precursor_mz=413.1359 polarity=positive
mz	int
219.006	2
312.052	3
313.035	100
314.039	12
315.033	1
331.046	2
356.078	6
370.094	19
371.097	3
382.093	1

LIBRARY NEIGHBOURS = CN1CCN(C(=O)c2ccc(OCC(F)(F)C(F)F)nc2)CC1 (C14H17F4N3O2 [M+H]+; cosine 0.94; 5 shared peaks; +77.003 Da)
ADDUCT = [M+H]+
CANDIDATE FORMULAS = C19H20ClF3N4O (+2.1 ppm), C9H21ClF4N10S (-2.4 ppm), C27H21FOS (-2.6 ppm), C20H15F3N6O (+6.5 ppm); 204 CHNOPSFCl formulas within 10 ppm
FORMULA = C19H20ClF3N4O
SMILES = CN1CCN(C(=O)c2nn(-c3cc(C(F)(F)F)ccc3Cl)c3c2CCC3)CC1
NAME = 1-{1-[2-chloro-5-(trifluoromethyl)phenyl]-1H,4H,5H,6H-cyclopenta[c]pyrazole-3-carbonyl}-4-methylpiperazine
INSTRUMENT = Bruker timsTOF Pro 2
COLLISION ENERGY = 40 eV
CCS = 196.4
